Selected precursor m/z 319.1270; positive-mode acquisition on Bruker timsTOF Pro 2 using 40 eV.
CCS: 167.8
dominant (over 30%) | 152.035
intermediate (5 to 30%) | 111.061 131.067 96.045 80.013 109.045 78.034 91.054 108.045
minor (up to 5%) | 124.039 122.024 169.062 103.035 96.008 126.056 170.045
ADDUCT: [M+H]+
FORMULA: C14H17F3N2O3
SMILES: O=C(NC1CCCC(C(F)(F)F)C1)c1noc2c1COCC2
NAME: N-[3-(trifluoromethyl)cyclohexyl]-4H,6H,7H-pyrano[3,4-d][1,2]oxazole-3-carboxamide
